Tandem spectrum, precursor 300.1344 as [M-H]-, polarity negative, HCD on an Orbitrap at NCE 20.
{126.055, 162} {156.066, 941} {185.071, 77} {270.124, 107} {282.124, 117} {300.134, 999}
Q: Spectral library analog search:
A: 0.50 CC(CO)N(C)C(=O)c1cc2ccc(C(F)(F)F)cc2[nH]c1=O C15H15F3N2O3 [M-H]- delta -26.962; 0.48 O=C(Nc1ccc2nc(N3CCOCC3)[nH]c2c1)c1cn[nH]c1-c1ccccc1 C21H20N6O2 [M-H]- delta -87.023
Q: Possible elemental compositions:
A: C10H20N7O2P (+0.2 ppm), C13H23ClF3NO (-1.2 ppm), C16H19N3O3 (-3.2 ppm), C9H24N3O6P (+4.7 ppm); 15 CHNOPSFCl formulas within 5 ppm
Q: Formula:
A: C16H19N3O3
Q: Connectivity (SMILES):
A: O=C(NCC(O)c1ccc(-n2cccn2)cc1)C1CCOC1
Q: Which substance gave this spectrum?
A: N-{2-hydroxy-2-[4-(1H-pyrazol-1-yl)phenyl]ethyl}oxolane-3-carboxamide
